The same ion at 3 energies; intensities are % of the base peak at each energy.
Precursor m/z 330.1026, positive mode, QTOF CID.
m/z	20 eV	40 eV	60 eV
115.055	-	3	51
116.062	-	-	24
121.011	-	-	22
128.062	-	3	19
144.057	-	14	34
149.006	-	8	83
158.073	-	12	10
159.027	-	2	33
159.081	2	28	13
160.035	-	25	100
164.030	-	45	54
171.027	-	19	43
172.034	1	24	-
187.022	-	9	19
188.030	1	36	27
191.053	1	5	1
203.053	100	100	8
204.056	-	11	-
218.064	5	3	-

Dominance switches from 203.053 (C12H11OS+) to 160.035 (C10H8S+) across the collision energy range.
Determine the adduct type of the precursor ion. [M+H]+. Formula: C15H15N5O2S. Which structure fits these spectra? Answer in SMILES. COc1ccc(-c2csc(CNC(=O)Cn3cnnn3)c2)cc1.
